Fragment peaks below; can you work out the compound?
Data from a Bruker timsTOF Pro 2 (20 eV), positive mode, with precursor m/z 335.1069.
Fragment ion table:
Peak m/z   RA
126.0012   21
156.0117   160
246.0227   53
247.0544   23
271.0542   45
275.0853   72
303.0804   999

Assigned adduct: [M+H]+. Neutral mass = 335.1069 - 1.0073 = 334.0996 Da.
We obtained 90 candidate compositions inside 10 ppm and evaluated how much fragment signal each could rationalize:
C9H18N8O2S2 +0.6 ppm, 95%
C8H20ClFN6O3S +1.8 ppm, 87%
C14H12F2N6O2 +1.9 ppm, 95%
C16H18N2O4S +2.7 ppm, 100%
Fragment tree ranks C16H18N2O4S first (+2.7 ppm, RDBE 9).
Candidate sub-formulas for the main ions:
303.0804 C15H15N2O3S+, loss of methanol (CH4O)
275.0853 C14H15N2O2S+, loss of C2H4O2
271.0542 C14H11N2O2S+, loss of C2H8O2
246.0227 C12H8NO3S+, loss of C4H11NO
156.0117 C6H6NO2S+, loss of C10H13NO2
Formula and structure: C16H18N2O4S; COCc1ncsc1C(=O)N1CC(C)Oc2ccc(OC)cc21
Stereochemistry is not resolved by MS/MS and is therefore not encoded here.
